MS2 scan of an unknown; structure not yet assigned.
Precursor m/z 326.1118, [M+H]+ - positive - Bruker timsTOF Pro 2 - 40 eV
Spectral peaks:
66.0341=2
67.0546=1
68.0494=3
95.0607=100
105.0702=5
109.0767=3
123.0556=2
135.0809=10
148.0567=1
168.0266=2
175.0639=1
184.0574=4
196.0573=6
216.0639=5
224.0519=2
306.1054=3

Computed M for [M+H]+: 326.1118 - 1.0073 = 325.1045
Mass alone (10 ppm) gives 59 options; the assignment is C15H14F3N3O2, error +2.2 ppm, RDBE 9.
Annotated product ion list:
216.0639 C10H9F3NO+, loss of C5H6N2O
196.0573 C10H8F2NO+, loss of C5H7FN2O
95.0607 C5H7N2+, loss of C10H8F3NO2
68.0494 C4H6N+, loss of C11H9F3N2O2
Structure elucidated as Cc1ccn(CC(=O)N2CCOc3ccc(C(F)(F)F)cc32)n1; its formula is C15H14F3N3O2.
